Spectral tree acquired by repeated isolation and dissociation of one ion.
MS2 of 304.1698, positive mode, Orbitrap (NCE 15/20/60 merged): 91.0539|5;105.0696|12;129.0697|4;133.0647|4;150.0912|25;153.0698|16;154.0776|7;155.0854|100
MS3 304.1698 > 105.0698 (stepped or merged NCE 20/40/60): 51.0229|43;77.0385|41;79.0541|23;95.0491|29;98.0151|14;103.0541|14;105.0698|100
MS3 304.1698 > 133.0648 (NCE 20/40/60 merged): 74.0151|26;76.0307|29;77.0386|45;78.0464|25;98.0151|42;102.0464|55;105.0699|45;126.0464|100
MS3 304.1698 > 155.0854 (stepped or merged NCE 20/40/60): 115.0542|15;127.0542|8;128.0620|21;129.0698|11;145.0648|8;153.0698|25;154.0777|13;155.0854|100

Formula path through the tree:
C21H22NO+ -(C13H13NO)-> C8H9+
C21H22NO+ -(C12H13N)-> C9H9O+
C21H22NO+ -(C9H11NO)-> C12H11+
1. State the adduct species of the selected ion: [M+H]+
2. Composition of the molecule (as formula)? C21H21NO
3. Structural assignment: CC(NC(=O)CCc1ccccc1)c1ccc2ccccc2c1
